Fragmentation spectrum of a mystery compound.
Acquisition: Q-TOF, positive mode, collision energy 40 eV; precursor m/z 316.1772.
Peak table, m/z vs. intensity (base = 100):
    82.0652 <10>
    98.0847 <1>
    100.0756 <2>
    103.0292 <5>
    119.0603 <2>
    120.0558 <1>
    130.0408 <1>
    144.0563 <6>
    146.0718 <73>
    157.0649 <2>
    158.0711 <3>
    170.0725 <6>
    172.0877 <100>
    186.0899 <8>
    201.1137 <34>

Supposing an [M+H]+ ion, M works out to 316.1772 - 1.0073 = 315.1699 Da.
10 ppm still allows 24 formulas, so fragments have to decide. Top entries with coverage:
C16H21N5O2 +1.3 ppm, 100%
C13H22FN5O3 -2.4 ppm, 51%
C14H26N3O3P -4.0 ppm, 22%
C14H20F3N5 +9.0 ppm, 37%
C16H26FNO2S +9.8 ppm, 34%
Note: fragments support C16H21N5O2 best. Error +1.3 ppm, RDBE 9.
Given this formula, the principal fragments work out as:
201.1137 C11H13N4+, loss of C5H9NO2
172.0877 C10H10N3+, loss of C6H12N2O2
170.0725 C10H8N3+, loss of C6H14N2O2
146.0718 C8H8N3+, loss of C8H14N2O2
144.0563 C8H6N3+, loss of C8H16N2O2
103.0292 C6H3N2+, loss of C10H19N3O2
82.0652 C5H8N+, loss of C11H14N4O2
Suggested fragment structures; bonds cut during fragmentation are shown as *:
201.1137 *CN1CCN(c2cc(C#N)ccn2)CC1
172.0877 *CCN(CC*)c1cc(C#N)ccn1
170.0725 *CCN(CC*)c1cc(C#N)ccn1
103.0292 *c1cc(C#N)ccn1
Top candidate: 2-{4-[2-(morpholin-4-yl)-2-oxoethyl]piperazin-1-yl}pyridine-4-carbonitrile, C16H21N5O2, SMILES N#Cc1ccnc(N2CCN(CC(=O)N3CCOCC3)CC2)c1
